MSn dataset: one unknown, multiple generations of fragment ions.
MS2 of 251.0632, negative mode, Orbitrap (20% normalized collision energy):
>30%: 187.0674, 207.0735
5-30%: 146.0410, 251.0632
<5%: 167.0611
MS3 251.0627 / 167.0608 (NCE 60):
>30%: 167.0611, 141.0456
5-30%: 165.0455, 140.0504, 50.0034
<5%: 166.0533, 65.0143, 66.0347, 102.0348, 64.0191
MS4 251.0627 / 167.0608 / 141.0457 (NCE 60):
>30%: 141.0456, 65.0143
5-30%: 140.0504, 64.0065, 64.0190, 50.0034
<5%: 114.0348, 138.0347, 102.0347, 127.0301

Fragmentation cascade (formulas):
C12H9F2N2O2-, minus CH2F2O2 gives C11H7N2-, minus C2H2 gives C9H5N2-
adduct: [M-H]-
formula: C12H10F2N2O2
smiles: Cc1nn(-c2ccccc2)c(C(F)F)c1C(=O)O
